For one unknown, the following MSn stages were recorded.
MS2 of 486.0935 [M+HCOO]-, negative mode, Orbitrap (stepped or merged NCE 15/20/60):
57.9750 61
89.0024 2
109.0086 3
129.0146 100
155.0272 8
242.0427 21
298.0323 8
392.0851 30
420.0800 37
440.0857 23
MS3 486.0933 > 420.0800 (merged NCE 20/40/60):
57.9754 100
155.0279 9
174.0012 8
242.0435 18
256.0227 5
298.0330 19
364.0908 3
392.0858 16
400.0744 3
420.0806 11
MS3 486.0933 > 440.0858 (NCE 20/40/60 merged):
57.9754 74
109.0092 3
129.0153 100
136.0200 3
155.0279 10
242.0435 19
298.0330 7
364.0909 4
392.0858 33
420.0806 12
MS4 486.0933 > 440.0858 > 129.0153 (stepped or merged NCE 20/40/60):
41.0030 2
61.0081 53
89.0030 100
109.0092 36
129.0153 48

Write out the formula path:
C23H18F2N3O5S- -(CH2O2)-> C22H16F2N3O3S- -(C16H13N3O2S)-> C6H3F2O-
formula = C22H17F2N3O3S
smiles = Cc1nc2scc(-c3cccc(NC(=O)COc4ccc(F)cc4F)c3)n2c(=O)c1C
